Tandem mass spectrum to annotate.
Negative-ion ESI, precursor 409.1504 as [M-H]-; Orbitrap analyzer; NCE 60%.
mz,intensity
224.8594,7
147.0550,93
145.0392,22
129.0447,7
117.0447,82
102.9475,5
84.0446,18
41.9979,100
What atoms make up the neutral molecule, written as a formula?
C21H22N4O5
Please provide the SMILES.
O=C(CCCNC(=O)N1CC(=O)Nc2ccccc21)NCc1ccc2c(c1)OCO2
